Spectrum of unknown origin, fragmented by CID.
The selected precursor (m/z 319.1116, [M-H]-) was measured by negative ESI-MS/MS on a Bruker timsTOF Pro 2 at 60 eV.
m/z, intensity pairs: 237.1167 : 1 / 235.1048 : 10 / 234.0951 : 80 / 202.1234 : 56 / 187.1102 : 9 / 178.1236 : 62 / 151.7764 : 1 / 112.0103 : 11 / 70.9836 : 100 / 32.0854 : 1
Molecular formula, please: C16H20N2O3S. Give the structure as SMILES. O=C(O)c1csc(CNC(=O)C23CC4CC(CC(C4)C2)C3)n1.
